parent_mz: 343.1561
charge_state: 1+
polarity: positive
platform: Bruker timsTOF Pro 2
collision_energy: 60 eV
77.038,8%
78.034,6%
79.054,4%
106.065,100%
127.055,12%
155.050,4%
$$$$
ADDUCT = [M+H]+
FRAGMENTS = 155.050 C11H7O+, 127.055 C10H7+, 106.065 C7H8N+, 78.034 C5H4N+, 77.038 C6H5+
FORMULA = C21H18N4O
GROUPS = amide, benzene ring, pyridine, pyrazole
SMILES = O=C(Nc1ccn(CCc2ccncc2)n1)c1cccc2ccccc12
